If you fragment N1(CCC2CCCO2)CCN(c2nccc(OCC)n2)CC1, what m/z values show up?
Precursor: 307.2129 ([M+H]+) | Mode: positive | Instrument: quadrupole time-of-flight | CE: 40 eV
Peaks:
strong: m/z 138.0673 [C6H8N3O+]
medium: m/z 142.1238 [C8H16NO+]; 164.0828 [C8H10N3O+]; 166.0986 [C8H12N3O+]
weak: m/z 81.0703 [C6H9+]; 84.0815 [C5H10N+]; 96.0455 [C5H6NO+]; 192.1138 [C10H14N3O+]
Ion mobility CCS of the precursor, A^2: 178.2
